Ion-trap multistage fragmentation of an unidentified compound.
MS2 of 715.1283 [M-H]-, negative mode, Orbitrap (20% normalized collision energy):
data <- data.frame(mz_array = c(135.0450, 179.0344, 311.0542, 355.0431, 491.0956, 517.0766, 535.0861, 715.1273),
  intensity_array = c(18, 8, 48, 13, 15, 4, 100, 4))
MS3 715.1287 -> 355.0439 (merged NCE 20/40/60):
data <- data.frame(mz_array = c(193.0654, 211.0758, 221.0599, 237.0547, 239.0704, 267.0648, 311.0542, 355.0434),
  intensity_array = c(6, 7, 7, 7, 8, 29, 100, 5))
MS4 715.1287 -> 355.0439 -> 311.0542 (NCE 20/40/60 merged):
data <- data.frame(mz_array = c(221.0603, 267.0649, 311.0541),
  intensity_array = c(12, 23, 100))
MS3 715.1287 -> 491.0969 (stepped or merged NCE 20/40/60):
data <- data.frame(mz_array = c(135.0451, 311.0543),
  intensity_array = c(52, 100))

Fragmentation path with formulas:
C36H27O16- -(C18H16O8)-> C18H11O8- -(CO2)-> C17H11O6-
C36H27O16- -(C10H8O6)-> C26H19O10-
Based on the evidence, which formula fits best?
C36H28O16
Molecule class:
Phenylpropanoids and polyketides > 2-arylbenzofuran flavonoids
Natural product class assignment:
Shikimates and Phenylpropanoids > Lignans > Neolignans
Annotated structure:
c1(-c2oc3c(O)cc(C=CC(=O)OC(Cc4ccc(O)c(O)c4)C(=O)O)cc3c2C(=O)OC(Cc2ccc(O)c(O)c2)C(=O)O)ccc(O)c(O)c1
Which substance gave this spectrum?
Schizotenuin A
